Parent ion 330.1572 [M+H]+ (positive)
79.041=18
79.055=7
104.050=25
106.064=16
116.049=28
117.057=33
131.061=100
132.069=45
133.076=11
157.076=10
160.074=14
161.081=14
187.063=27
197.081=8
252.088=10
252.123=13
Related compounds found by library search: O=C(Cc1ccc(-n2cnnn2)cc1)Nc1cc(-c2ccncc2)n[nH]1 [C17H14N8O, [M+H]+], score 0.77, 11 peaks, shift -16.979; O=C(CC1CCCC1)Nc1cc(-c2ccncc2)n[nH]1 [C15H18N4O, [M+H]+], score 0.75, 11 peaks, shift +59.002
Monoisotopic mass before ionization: 329.1488
Neutral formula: C16H19N5O3
Best-matching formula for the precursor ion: C16H20N5O3+
Which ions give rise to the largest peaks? 252.088 C13H10N5O+; 187.063 C9H7N4O+; 79.055 C6H7+
Moieties: amide; methoxy; carbamate; pyridine; piperidine; pyrazole
Propose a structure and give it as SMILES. COC(=O)N1CCCC(C(=O)Nc2cc(-c3ccncc3)n[nH]2)C1
Instrument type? Bruker timsTOF Pro 2
CE: 60 eV
CCS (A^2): 183.3
